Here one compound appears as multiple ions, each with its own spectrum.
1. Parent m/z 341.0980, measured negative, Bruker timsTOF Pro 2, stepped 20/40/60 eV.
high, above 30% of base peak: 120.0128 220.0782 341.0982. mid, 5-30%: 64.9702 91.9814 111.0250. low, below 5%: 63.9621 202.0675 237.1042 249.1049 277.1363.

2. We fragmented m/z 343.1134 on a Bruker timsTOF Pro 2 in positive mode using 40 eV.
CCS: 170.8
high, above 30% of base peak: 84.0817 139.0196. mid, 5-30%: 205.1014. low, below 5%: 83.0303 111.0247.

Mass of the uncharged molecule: 342.1053 from 341.0980 as [M-H]-; 342.1061 from 343.1134 as [M+H]+.
Formula: C15H19FN2O4S
Fragments: from the [M+H]+ precursor, 205.1014 C8H17N2O2S+; 139.0196 C7H4FO2+; 111.0247 C6H4FO+; 84.0817 C5H10N+
Smiles: O=C(c1cc(F)ccc1O)N1CCCC(N2CCCS2(=O)=O)C1
